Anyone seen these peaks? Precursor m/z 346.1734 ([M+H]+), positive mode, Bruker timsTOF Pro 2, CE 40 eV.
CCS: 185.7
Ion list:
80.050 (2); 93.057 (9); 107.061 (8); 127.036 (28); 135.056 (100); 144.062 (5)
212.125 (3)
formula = C19H21F2N3O
smiles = O=C(NCc1ccncc1)N(Cc1cc(F)ccc1F)C1CCCC1
name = 3-cyclopentyl-3-[(2,5-difluorophenyl)methyl]-1-[(pyridin-4-yl)methyl]urea
